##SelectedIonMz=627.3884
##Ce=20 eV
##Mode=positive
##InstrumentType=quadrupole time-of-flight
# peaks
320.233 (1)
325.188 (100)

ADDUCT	[2M+Na]+
NEUTRAL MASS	302.1994
FORMULA	C18H26N2O2
FRAGMENTS	325.188 C18H26N2NaO2+
